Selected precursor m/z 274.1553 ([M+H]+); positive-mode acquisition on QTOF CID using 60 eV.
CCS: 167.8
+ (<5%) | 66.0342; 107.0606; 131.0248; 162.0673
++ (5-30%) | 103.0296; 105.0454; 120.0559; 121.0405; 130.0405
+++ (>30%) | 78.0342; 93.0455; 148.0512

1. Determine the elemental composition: C15H19N3O2
2. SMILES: CC1CCC(O)(Cn2cnc3cnccc3c2=O)CC1
3. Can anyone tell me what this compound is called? 3-[(1-hydroxy-4-methylcyclohexyl)methyl]-3H,4H-pyrido[3,4-d]pyrimidin-4-one
